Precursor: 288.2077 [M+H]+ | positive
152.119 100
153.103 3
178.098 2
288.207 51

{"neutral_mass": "287.1998", "formula": "C17H25N3O", "rdbe": "7", "smiles": "C1CC1C(CC(=O)Nc1cc(C)nc(C(C)C)n1)C1CC1", "instrument": "Bruker timsTOF Pro 2", "collision_energy": "20 eV", "ccs": "179.1"}
